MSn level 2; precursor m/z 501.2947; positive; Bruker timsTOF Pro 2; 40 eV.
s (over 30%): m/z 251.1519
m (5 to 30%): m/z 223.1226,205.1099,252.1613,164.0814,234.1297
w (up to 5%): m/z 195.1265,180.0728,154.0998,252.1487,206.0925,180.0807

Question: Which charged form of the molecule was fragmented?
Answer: [2M+H]+
Question: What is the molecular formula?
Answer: C12H18N4O2
Question: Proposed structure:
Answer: CCOc1cncc(NC2CCC(=O)N(C)C2)n1
Question: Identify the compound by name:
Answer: 5-[(6-ethoxypyrazin-2-yl)amino]-1-methylpiperidin-2-one
